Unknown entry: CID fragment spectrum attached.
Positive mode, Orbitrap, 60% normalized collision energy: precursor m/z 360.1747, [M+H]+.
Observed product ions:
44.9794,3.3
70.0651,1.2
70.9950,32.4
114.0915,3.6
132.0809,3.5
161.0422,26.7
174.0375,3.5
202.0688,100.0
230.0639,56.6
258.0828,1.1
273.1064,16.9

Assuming [M+H]+, subtracting the adduct gives 360.1747 - 1.0073 = 359.1674 Da for the neutral.
Neutral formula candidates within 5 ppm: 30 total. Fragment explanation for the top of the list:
C19H25N3O2S +1.9 ppm, 100%
C11H21N9O5 +2.4 ppm, 86%
C9H23F2N9O2S +3.0 ppm, 98%
Formula C19H25N3O2S matches the most product ion signal (+1.9 ppm, 9 rings plus double bonds).
Candidate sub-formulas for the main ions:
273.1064 C15H17N2OS+, loss of morpholine (C4H9NO)
230.0639 C13H12NOS+, loss of C6H14N2O
202.0688 C12H12NS+, loss of C7H14N2O2
174.0375 C10H8NS+, loss of C9H18N2O2
114.0915 C6H12NO+, loss of C13H14N2OS
Structure: c1cc(-c2nc(C)c(C(=O)NCCN3CCOCC3)s2)ccc1CC (C19H25N3O2S).
